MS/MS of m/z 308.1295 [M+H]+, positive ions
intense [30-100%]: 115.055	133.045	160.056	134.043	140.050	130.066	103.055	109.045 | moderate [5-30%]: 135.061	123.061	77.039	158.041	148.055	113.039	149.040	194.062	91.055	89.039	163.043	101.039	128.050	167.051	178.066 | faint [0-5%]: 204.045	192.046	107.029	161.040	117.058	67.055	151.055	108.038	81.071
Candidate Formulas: C16H18FNO4 (+0.8 ppm), C13H19F2NO5 (-2.9 ppm), C19H17NO3 (+4.5 ppm), C9H15F2N7O3 (+5.8 ppm), C13H18N5O2P (+7.9 ppm); 35 CHNOPSFCl formulas within 10 ppm
Formula: C16H18FNO4
Precursor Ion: C16H19FNO4+
Fragments: 160.056 C10H7FN+, 140.050 C10H6N+, 135.061 C9H8F+, 133.045 C9H6F+, 130.066 C9H8N+, 115.055 C9H7+, 109.045 C7H6F+, 103.055 C8H7+
Smiles: O=C(O)c1cc2c(cc1F)CCN(C(=O)C1CCOCC1)C2
Name: 6-fluoro-2-(oxane-4-carbonyl)-1,2,3,4-tetrahydroisoquinoline-7-carboxylic acid
Instrument: Bruker timsTOF Pro 2
Collision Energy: 60 eV
Ccs: 173.6
